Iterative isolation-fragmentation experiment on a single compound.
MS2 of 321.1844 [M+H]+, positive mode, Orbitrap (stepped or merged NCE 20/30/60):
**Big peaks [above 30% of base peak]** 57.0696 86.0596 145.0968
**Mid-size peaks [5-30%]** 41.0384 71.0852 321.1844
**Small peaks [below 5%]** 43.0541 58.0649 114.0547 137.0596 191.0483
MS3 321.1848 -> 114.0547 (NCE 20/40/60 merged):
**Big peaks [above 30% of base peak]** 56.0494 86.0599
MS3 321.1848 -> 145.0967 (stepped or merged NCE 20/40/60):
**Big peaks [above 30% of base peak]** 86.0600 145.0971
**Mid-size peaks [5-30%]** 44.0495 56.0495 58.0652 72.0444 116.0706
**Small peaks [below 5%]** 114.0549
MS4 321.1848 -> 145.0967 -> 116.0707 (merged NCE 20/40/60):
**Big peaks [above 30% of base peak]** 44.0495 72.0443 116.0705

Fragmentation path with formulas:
C14H29N2O4S+ -(C9H21NO2S)-> C5H8NO2+
C14H29N2O4S+ -(C8H16O2S)-> C6H13N2O2+ -(CH3N)-> C5H10NO2+
{"formula": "C14H28N2O4S", "smiles": "CNC(=O)C1CN(S(=O)(=O)CC(C(C)C)C(C)C)CCO1"}
